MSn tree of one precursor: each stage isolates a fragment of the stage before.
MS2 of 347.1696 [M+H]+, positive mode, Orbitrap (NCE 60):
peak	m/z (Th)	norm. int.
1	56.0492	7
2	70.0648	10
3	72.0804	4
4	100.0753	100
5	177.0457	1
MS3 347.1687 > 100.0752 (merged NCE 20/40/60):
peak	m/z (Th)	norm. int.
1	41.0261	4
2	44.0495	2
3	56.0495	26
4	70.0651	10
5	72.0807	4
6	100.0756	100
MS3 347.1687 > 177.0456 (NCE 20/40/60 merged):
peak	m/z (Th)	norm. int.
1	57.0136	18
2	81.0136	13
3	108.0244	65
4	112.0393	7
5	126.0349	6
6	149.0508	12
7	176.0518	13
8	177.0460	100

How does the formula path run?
C15H22F3N4O2+ -(C10H12F3N3O)-> C5H10NO+
formula: C15H21F3N4O2
smiles: O=C(CN1CCOCC1)N1CCC(n2ccc(C(F)(F)F)n2)CC1
